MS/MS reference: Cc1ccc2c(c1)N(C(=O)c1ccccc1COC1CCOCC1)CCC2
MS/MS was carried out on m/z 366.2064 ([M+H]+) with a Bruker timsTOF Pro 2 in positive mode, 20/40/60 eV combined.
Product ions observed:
abundant | 135.045 [C8H7O2+],264.139 [C18H18NO+]
less abundant | 91.055 [C7H7+],119.050 [C8H7O+],148.113 [C10H14N+],160.113 [C11H14N+],208.113 [C15H14N+],218.097 [C16H12N+],232.170 [C15H22NO+],236.108 [C16H14NO+],249.115 [C17H15NO+]
low abundance | 105.034 [C7H5O+]
Ion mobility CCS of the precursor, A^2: 200.0
